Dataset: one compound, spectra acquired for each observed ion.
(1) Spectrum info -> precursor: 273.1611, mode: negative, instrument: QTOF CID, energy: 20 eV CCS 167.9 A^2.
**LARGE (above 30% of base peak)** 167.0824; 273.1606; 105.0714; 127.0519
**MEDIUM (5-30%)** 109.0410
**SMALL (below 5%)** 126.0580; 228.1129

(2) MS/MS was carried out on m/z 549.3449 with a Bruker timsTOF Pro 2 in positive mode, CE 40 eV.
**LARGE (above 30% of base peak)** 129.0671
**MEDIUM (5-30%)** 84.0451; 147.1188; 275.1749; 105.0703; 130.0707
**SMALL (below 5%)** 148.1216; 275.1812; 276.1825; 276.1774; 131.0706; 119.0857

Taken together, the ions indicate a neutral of 274.1684 from 273.1611 as [M-H]-, 274.1688 from 549.3449 as [2M+H]+.
- Formula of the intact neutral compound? C16H22N2O2
- Assign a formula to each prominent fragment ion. from the [2M+H]+ precursor, 275.1749 C16H23N2O2+; 147.1188 C11H15+; 129.0671 C5H9N2O2+; 105.0703 C8H9+; 84.0451 C4H6NO+
- Structure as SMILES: Cc1ccccc1CC(C)(C)NC(=O)C1CCC(=O)N1
